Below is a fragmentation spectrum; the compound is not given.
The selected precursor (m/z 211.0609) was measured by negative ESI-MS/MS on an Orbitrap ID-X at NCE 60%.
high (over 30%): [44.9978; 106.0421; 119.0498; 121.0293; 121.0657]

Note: [M+HCOO]- assumed; M = 211.0609 - 44.9982 = 166.0627 Da.
We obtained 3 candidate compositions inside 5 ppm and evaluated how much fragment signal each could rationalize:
C7H12F2S -0.5 ppm, 25%
C9H10O3 -1.8 ppm, 100%
C4H11ClN4O +3.4 ppm, 51%
m/z 119.0498 cannot arise from C4H11ClN4O, but from C9H10O3 it is readily C8H7O-.
On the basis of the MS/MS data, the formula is C9H10O3 (-1.8 ppm; 5 rings and double bonds).
Proposed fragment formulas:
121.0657 C8H9O-, loss of C2H2O4
119.0498 C8H7O-, loss of C2H4O4
106.0421 C7H6O-, loss of C3H5O4
44.9978 CHO2-, loss of C9H10O3
For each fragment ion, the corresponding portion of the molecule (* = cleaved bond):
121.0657 *CCc1cccc(O)c1
119.0498 *CCc1cccc(O)c1
106.0421 *Cc1cccc(O)c1
ID: O=C(O)CCc1cccc(O)c1  FORMULA: C9H10O3
Some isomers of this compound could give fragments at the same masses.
